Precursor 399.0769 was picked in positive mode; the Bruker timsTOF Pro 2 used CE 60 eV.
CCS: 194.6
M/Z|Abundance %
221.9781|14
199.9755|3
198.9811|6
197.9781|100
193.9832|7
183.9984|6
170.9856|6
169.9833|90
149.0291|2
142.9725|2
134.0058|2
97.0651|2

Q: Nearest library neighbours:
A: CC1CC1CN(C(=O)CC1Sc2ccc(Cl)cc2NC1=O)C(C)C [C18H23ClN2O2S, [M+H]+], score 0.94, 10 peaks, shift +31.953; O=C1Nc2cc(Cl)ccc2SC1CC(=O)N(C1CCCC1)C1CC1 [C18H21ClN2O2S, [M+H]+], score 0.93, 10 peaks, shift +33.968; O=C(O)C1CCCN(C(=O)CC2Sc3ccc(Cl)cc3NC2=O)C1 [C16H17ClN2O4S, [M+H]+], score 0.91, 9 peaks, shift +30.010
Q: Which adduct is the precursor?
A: [M+H]+
Q: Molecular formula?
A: C17H19ClN2O5S
Q: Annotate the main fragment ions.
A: 221.9781 C10H5ClNOS+, 197.9781 C8H5ClNOS+, 169.9833 C7H5ClNS+
Q: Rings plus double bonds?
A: 9
Q: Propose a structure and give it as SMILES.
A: O=C(CC1Sc2ccc(Cl)cc2NC1=O)NCC1(C(=O)O)CCOCC1
